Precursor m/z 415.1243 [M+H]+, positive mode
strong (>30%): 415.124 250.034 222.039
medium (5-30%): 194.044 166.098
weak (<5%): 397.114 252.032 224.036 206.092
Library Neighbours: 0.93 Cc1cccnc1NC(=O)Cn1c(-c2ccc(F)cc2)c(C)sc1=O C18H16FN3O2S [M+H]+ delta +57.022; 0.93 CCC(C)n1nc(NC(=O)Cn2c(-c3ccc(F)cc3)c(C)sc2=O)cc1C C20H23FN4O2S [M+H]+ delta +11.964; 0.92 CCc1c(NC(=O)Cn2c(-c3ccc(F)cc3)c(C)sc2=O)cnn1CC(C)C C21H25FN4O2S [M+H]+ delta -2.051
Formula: C20H19FN4O3S
Rdbe: 13
Groups: amide, benzene ring, pyridine, thiazole, aryl fluoride
Smiles: N(C(=O)Cn1c(-c2ccc(F)cc2)c(C)sc1=O)c1cc(C(=O)N(C)C)ccn1
Instrument: Bruker timsTOF Pro 2
Collision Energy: 20 eV
Ccs: 204.4
